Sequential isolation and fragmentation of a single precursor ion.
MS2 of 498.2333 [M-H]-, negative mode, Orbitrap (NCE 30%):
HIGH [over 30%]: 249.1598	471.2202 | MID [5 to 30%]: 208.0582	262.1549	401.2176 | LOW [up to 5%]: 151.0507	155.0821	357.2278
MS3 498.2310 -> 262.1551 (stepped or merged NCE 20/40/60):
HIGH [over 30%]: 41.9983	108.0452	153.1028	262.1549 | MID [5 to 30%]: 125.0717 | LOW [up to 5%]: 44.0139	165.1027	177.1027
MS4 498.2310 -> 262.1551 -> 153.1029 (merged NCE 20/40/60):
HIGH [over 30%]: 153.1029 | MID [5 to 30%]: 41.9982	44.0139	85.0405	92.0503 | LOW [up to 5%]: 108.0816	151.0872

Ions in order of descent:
C23H31F3N5O4- -(C9H11F3N2O2)-> C14H20N3O2- -(C6H7NO)-> C8H13N2O-
Q: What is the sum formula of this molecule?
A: C23H32F3N5O4
Q: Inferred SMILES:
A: CC(C)(C)C(NC(=O)C(F)(F)F)C(=O)N1CC2C(C1C(=O)NC(C#N)CC1CCNC1=O)C2(C)C
Q: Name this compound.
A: Nirmatrelvir
